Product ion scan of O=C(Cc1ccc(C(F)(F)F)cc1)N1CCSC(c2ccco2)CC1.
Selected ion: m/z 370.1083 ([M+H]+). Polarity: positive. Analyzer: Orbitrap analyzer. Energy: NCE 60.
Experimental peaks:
| m/z | rel. int. | ion |
|---|---|---|
| 53.0383 | 3 | C4H5+ |
| 61.0103 | 12 | C2H5S+ |
| 77.0382 | 3 | C6H5+ |
| 79.0539 | 100 | C6H7+ |
| 90.0369 | 28 | C3H8NS+ |
| 95.0488 | 18 | C6H7O+ |
| 107.0488 | 70 | C7H7O+ |
| 159.0415 | 54 | C8H6F3+ |
